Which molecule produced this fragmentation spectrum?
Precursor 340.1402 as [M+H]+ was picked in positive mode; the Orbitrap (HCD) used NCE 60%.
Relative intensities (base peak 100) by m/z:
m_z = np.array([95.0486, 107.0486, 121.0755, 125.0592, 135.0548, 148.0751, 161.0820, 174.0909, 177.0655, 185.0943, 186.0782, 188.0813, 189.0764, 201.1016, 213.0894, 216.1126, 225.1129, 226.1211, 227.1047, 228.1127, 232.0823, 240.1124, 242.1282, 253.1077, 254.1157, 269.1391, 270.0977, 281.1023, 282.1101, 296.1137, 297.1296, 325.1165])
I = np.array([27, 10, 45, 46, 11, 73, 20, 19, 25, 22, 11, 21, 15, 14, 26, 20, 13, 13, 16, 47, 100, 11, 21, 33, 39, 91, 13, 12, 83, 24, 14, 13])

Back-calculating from [M+H]+, 340.1402 - 1.0073 yields a neutral mass of 339.1329 Da.
Exam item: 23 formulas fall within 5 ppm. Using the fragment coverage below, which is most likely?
C17H17N5O3 -0.6 ppm, 99%
C11H18N9O2P +2.4 ppm, 88%
C14H18FN5O4 -4.0 ppm, 87%
We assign C17H17N5O3, which fits the MS/MS peaks best (-0.6 ppm; RDBE = 12).
Proposed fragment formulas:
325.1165 C16H15N5O3+, loss of a methyl radical (CH3)
296.1137 C15H14N5O2+, loss of C2H4O
232.0823 C10H10N5O2+, loss of C7H8O
107.0486 C7H7O+, loss of C10H11N5O2
95.0486 C6H7O+, loss of C11H11N5O2
Here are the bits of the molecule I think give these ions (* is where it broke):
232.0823 *n1c(C)c(C)n2c3c(=O)[nH]c(=O)n(C)c3nc12
107.0486 *c1cccc(OC)c1
95.0486 *Oc1cccc(*)c1
Structure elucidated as COc1cccc(-n2c(C)c(C)n3c4c(=O)[nH]c(=O)n(C)c4nc23)c1; its formula is C17H17N5O3.
